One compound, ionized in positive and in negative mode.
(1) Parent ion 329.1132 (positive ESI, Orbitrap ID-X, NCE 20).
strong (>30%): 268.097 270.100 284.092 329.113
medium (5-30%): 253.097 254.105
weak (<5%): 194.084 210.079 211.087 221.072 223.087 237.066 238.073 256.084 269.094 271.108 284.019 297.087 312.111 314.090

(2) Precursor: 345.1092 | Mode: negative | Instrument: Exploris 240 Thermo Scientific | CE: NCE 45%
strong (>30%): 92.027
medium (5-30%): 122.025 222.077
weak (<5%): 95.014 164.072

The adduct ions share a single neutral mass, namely 346.1165 from 329.1132 as [M+H-H2O]+; 346.1165 from 345.1092 as [M-H]-.
Formula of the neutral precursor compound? C17H18N2O6
Which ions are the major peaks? from the [M+H-H2O]+ precursor, 284.092 C16H14NO4+, 270.100 C15H14N2O3+, 268.097 C16H14NO3+, 254.105 C15H14N2O2+, 253.097 C15H13N2O2+
Proposed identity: nifedipine
Assigned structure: COC(=O)C1=C(C)NC(C)=C(C(=O)OC)C1c1ccccc1[N+](=O)[O-]
